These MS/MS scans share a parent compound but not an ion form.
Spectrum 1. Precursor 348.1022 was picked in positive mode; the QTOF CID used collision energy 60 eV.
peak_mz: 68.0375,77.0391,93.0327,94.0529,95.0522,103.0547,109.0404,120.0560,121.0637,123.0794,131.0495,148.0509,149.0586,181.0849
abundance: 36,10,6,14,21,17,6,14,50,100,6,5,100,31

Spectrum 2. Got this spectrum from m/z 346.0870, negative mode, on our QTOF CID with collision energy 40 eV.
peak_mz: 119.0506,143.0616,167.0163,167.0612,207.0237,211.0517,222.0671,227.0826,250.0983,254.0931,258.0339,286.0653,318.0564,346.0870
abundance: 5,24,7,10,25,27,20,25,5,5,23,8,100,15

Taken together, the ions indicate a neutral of 347.0949 from 348.1022 as [M+H]+, 347.0943 from 346.0870 as [M-H]-.
formula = C16H17N3O4S
fragments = from the [M-H]- precursor, 318.0564 C14H12N3O4S-, 286.0653 C14H12N3O2S-, 258.0339 C12H8N3O2S-, 167.0163 C8H7O2S-
smiles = C=Cc1ccc(S(=O)(=O)Nc2nc3n(c2C(=O)OC)CCC3)cc1
